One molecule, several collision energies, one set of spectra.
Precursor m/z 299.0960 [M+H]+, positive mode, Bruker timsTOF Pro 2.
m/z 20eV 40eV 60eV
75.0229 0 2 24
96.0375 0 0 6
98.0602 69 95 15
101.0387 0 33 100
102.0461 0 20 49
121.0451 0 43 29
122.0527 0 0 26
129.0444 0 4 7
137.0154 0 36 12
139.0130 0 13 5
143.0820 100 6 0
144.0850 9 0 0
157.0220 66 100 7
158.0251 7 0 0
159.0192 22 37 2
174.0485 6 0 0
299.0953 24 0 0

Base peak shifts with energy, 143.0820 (C6H11N2O2+) first, then 101.0387 (C8H5+) at the top of the ramp.
What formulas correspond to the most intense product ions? 157.0220 C8H7ClF+, 143.0820 C6H11N2O2+, 137.0154 C8H6Cl+, 122.0527 C8H7F+, 121.0451 C8H6F+, 102.0461 C8H6+, 101.0387 C8H5+, 98.0602 C5H8NO+
MolecularFormula: C14H16ClFN2O2
Propose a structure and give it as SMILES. CC(NC(=O)C1CCCC(=O)N1)c1cccc(Cl)c1F
